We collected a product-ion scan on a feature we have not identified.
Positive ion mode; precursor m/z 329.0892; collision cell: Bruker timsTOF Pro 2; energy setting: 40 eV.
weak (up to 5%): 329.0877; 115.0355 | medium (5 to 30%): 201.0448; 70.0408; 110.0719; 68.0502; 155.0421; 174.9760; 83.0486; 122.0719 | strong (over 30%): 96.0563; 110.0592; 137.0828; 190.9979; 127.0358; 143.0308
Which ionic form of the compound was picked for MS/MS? [M+H]+. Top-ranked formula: C13H14F2N4O2S. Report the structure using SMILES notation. Cc1cc(S(=O)(=O)N2CCC(c3nnc[nH]3)C2)c(F)cc1F.
